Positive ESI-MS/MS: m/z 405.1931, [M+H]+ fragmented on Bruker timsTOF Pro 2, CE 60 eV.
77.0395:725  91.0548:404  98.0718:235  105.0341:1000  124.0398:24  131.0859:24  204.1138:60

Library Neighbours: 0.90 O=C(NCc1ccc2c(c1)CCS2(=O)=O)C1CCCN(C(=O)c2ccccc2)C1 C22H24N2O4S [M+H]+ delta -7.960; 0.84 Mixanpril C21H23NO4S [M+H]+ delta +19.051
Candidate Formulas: C21H29N2O4P (-1.7 ppm), C23H24N4O3 (+2.4 ppm), C19H29FO8 (+2.9 ppm), C15H31ClF2N4O2S (+8.4 ppm); 119 CHNOPSFCl formulas within 10 ppm
Formula: C23H24N4O3
Fragments: 105.0341 C7H5O+, 91.0548 C7H7+, 77.0395 C6H5+
Smiles: C(NC(=O)c1ccccc1)C(C)c1noc(C2CCN(Cc3ccccc3)C2=O)n1
